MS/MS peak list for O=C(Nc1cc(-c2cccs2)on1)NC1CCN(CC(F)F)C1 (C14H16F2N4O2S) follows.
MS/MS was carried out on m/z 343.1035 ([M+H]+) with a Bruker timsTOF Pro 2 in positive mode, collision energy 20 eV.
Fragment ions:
tall [>30%]: 343.104 193.007 151.105
medium [5-30%]: 177.084 167.046 167.028 134.078
short [<5%]: 195.003 182.130 139.051
CCS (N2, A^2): 180.3
